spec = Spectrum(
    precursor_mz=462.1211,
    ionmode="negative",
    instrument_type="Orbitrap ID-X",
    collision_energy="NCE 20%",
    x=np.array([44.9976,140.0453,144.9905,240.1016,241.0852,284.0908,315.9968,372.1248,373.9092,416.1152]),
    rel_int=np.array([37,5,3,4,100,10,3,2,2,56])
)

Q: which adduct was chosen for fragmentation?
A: [M+HCOO]-
Q: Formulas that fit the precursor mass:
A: C13H24FN3O9S (+2.8 ppm), C21H23NO6S (-4.1 ppm), C17H19F4N5OS (-4.2 ppm); 92 CHNOPSFCl formulas within 5 ppm
Q: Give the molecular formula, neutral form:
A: C21H23NO6S
Q: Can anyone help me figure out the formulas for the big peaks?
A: 416.1152 C21H22NO6S-; 284.0908 C16H14NO4-; 241.0852 C15H13O3-
Q: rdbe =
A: 11
Q: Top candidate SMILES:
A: Cc1coc2c1c(C)cc1oc(=O)c(CC(=O)NC3(C)CCS(=O)(=O)C3)c(C)c12
